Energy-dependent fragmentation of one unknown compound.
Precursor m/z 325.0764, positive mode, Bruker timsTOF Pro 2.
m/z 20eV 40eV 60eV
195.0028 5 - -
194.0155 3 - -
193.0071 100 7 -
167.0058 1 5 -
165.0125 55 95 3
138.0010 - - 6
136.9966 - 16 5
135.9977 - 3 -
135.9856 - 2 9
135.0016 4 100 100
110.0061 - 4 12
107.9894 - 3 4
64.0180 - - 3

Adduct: [M+H]+
MS2 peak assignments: 165.0125 C7H5N2OS+; 135.0016 C6H3N2S+
Molecular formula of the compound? C16H12N4O2S
Which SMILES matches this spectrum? O=c1c2ccsc2ncn1Cc1nc(-c2ccc(C)cc2)no1
